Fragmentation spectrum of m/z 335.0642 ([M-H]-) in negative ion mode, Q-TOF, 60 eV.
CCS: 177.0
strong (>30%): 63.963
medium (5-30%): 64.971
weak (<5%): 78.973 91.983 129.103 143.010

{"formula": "C13H18ClFN2O3S", "smiles": "c1cc(F)c(Cl)cc1CS(=O)(=O)NCC(=O)NC(C)(C)C"}
